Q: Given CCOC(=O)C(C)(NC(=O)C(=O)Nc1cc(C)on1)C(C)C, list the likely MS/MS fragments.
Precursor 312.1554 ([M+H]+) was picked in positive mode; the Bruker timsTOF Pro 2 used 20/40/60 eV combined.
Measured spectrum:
[69.9926,10] [C2NO2+],
[86.0966,54] [C5H12N+],
[99.0557,14] [C4H7N2O+],
[125.0352,100] [C5H5N2O2+],
[170.0567,10] [C6H8N3O3+],
[220.1091,10] [C11H14N3O2+],
[238.1195,86] [C11H16N3O3+]
CCS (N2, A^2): 178.3
